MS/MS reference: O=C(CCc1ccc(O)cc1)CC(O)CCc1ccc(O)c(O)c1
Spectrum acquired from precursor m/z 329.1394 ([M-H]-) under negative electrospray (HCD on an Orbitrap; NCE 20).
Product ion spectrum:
mass/charge	abundance
179.071	999
329.138	957
165.056	879
149.061	159
163.077	62
121.030	61
311.127	53
109.030	48
223.097	32
